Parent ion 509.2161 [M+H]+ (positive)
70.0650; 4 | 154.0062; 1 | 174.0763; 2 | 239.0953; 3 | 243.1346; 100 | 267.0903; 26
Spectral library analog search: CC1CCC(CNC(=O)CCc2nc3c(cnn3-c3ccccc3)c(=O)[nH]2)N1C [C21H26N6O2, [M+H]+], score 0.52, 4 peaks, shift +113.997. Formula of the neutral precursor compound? C24H33ClN4O6. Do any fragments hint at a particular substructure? 70.0650 = pyrrolinium (proline/pyrrolidine immonium). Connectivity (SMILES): CCOC1OC(=O)CC1NC(=O)C1CCCN1C(=O)C(NC(=O)c1ccc(N)c(Cl)c1)C(C)(C)C. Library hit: Belnacasan. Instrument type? Orbitrap ID-X. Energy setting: 15% (normalized).
